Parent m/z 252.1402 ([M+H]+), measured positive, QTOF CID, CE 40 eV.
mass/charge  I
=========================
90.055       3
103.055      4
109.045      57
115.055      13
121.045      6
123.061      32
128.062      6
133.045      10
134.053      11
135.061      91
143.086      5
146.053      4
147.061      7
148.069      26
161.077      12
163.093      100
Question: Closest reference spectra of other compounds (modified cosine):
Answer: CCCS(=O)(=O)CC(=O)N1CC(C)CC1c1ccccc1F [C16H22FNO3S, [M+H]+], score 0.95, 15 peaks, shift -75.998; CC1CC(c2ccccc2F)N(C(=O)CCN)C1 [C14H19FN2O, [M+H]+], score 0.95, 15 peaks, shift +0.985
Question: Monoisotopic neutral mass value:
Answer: 251.1322
Question: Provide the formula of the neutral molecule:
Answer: C14H18FNO2
Question: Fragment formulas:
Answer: 163.093 C11H12F+; 135.061 C9H8F+; 109.045 C7H6F+
Question: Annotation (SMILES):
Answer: COCC(=O)NC1c2cccc(F)c2CCC1C
Question: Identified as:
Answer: N-(5-fluoro-2-methyl-1,2,3,4-tetrahydronaphthalen-1-yl)-2-methoxyacetamide
